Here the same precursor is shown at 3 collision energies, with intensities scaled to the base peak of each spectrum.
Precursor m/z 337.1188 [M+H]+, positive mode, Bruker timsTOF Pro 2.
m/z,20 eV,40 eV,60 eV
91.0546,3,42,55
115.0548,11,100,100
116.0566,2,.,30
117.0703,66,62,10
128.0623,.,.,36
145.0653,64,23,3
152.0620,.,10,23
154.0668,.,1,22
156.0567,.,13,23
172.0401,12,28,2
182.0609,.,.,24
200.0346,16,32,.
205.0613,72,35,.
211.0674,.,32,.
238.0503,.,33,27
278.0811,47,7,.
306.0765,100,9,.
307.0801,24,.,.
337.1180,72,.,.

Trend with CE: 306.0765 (C18H12NO4+) dominant early, 115.0548 (C9H7+) dominant late.
{"fragments": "306.0765 C18H12NO4+, 238.0503 C14H8NO3+, 205.0613 C10H9N2O3+, 182.0609 C12H8NO+, 156.0567 C11H8O+, 154.0668 C11H8N+, 145.0653 C10H9O+, 128.0623 C10H8+", "formula": "C19H16N2O4", "smiles": "C#CCOc1ccccc1CN(C)C(=O)c1ncoc1-c1ccco1"}
